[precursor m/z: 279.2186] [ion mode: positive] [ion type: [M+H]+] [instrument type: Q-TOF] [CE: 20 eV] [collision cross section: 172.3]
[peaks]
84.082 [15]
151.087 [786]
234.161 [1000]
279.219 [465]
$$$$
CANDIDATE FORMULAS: C15H26N4O (+2.4 ppm), C13H31N2O2P (-3.6 ppm), C14H30O5 (+7.2 ppm); 7 CHNOPSFCl formulas within 10 ppm
FORMULA: C15H26N4O
FRAGMENTS: 234.161 C13H20N3O+, 151.087 C8H11N2O+
NEUTRAL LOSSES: C2H7N (dimethylamine or ethylamine) to 234.161
SMILES: CN(C)C(CNC(=O)c1c[nH]nc1C(C)(C)C)C1CC1
NAME: 3-tert-butyl-N-[2-cyclopropyl-2-(dimethylamino)ethyl]-1H-pyrazole-4-carboxamide
